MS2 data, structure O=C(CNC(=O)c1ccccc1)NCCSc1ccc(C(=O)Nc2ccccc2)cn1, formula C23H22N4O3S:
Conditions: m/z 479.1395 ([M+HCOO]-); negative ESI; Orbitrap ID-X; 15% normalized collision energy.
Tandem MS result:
mass: 160.0395; 212.0820; 229.0432; 252.0770; 272.0852; 433.1331
INTENSITY: 54; 8; 15; 2; 51; 100
ion: -; -; C12H9N2OS-; -; C14H14N3OS-; C23H21N4O3S-
